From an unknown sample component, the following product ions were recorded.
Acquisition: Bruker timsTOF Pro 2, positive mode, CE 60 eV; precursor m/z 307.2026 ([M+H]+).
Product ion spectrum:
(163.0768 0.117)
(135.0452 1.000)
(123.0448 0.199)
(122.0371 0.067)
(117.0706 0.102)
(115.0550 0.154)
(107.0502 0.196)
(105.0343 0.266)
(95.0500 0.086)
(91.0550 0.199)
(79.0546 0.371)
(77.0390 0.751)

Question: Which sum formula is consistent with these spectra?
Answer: C17H26N2O3
Question: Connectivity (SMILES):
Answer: CC(C)C(NCc1cccc2c1OCCCO2)C(=O)N(C)C
Question: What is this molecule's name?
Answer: 2-{[(3,4-dihydro-2H-1,5-benzodioxepin-6-yl)methyl]amino}-N,N,3-trimethylbutanamide
